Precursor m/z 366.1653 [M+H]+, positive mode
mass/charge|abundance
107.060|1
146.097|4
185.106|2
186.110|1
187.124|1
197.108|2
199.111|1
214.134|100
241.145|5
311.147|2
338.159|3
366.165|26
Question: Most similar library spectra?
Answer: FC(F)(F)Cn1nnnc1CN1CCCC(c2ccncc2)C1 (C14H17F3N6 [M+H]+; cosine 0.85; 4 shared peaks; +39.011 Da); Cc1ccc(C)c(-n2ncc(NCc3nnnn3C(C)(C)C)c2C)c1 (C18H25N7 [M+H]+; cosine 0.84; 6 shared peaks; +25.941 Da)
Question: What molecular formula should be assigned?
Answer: C16H18F3N7
Question: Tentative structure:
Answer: FC(F)(F)Cn1nnnc1CNc1cnn(-c2ccccc2C)c1CC
Question: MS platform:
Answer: Bruker timsTOF Pro 2
Question: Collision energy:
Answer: 20 eV
Question: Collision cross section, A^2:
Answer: 180.3
